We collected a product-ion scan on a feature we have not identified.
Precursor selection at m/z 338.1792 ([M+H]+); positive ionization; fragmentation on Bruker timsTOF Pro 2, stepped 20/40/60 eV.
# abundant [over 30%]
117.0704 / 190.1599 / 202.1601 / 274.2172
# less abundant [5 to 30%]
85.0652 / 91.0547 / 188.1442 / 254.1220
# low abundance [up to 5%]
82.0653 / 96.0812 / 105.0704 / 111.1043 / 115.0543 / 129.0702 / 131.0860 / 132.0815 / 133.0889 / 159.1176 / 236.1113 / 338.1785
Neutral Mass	337.1712
Precursor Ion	C18H28NO3S+
Fragments	190.1599 C13H20N+; 188.1442 C13H18N+; 117.0704 C9H9+
Diagnostic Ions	91.0547 = benzyl/tropylium
Formula	C18H27NO3S
Rdbe	6
Groups	sulfonamide; benzene ring; piperidine
Smiles	CCC1CN(S(=O)(=O)C2CCOCC2)CCC1c1ccccc1
